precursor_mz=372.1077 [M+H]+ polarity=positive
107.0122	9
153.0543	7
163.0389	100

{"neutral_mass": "371.1005", "formula": "C19H17NO7", "groups": "ester; amide; methoxy; benzene ring", "smiles": "COC(=O)c1ccc(C(=O)OC)c(NC(=O)c2ccc3c(c2)OCCO3)c1", "instrument": "Orbitrap ID-X", "collision_energy": "NCE 15/20/60 merged"}
